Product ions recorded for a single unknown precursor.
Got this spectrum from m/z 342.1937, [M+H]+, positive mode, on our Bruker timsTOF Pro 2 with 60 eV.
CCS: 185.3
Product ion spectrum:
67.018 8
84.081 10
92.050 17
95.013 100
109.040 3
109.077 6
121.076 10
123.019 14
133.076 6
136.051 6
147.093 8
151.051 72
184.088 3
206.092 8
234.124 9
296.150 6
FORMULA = C18H23N5O2
RDBE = 10
SMILES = CCn1nc(C(=O)N2CCCC2CNc2cccc(C)n2)ccc1=O
